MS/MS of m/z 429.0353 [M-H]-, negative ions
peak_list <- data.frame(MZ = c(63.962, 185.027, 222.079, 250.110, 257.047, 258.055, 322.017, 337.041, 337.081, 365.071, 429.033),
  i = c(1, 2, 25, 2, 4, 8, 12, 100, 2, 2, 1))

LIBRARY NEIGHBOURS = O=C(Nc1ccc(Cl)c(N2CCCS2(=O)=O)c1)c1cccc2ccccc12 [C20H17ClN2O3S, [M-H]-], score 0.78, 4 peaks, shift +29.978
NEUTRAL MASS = 430.0424
FORMULA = C17H19ClN2O5S2
SMILES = COc1ccc(S(=O)(=O)Nc2ccc(Cl)c(N3CCCS3(=O)=O)c2)cc1C
INSTRUMENT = Orbitrap ID-X
COLLISION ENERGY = 45% (normalized)
